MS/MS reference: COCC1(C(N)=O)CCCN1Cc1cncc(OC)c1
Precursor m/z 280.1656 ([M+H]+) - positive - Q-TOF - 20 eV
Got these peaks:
280.166: 0.33 = C14H22N3O3+
248.140: 0.10 = C13H18N3O2+
235.145: 1.00 = C13H19N2O2+
203.118: 0.02 = C12H15N2O+
157.098: 0.05 = C7H13N2O2+
124.077: 0.53 = C7H10NO+
122.061: 0.15 = C7H8NO+
114.092: 0.02 = C6H12NO+
